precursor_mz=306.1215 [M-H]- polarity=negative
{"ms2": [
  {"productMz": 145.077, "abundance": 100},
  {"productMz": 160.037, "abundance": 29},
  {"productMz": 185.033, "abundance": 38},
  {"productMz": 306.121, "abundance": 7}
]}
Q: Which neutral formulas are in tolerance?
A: C13H23ClFN3S (+0.8 ppm), C16H16F3N3 (-2.8 ppm), C10H21ClF3N3O2 (+4.4 ppm); 13 CHNOPSFCl formulas within 5 ppm
Q: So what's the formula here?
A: C16H16F3N3
Q: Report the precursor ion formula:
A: C16H15F3N3-
Q: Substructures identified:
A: aniline nitrogen; guanidine; benzene ring; trifluoromethyl
Q: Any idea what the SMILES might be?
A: Cc1cc(C)cc(NC(N)=Nc2ccccc2C(F)(F)F)c1
Q: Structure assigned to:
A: 1A-116
Q: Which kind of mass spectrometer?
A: Orbitrap ID-X
Q: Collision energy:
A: NCE 20
